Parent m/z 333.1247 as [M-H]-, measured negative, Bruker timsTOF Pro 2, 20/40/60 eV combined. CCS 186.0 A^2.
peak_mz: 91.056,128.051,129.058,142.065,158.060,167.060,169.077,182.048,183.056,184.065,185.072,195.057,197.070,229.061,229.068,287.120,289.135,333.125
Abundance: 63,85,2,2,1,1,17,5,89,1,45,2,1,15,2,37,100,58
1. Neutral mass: 334.1317
2. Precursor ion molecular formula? C20H17N2O3-
3. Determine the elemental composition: C20H18N2O3
4. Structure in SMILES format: O=C(O)CN(CCc1ccccc1)C(=O)c1cccc2cnccc12
5. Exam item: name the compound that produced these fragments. 2-[1-(isoquinolin-5-yl)-N-(2-phenylethyl)formamido]acetic acid
